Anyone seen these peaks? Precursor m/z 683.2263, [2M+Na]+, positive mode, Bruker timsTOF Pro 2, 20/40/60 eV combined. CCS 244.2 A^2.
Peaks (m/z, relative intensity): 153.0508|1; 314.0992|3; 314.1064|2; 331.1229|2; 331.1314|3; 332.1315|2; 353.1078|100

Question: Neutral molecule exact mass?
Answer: 330.1180
Question: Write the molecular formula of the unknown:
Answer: C18H16F2N2O2
Question: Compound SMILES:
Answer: NC(=O)c1cccc(NC(=O)C2(c3ccc(F)cc3F)CCC2)c1
